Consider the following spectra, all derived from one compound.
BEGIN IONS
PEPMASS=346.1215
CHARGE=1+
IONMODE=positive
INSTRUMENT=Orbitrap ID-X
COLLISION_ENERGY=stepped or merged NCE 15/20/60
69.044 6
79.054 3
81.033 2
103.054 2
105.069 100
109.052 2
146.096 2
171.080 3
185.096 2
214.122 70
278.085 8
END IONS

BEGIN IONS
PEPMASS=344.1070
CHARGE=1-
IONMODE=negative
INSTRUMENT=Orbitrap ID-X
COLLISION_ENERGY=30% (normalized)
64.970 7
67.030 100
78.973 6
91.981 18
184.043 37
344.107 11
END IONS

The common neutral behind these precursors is 345.1142 from 346.1215 as [M+H]+; 345.1143 from 344.1070 as [M-H]-.
- Composition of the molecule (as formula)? C17H19N3O3S
- Base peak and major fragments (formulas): from the [M-H]- precursor, 91.981 CH2NO2S-; 78.973 HNO2S-; 67.030 C3H3N2-; 64.970 HO2S-
- Resolved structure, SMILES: Cc1cccc(CS(=O)(=O)NCC(c2ccco2)n2cccn2)c1
